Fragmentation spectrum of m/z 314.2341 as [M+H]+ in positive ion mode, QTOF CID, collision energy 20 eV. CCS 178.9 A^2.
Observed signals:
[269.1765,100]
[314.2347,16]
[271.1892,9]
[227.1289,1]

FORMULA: C18H27N5
SMILES: CCc1cc(N(CCN(C)C)C(C)C)nc(-c2ccncc2)n1
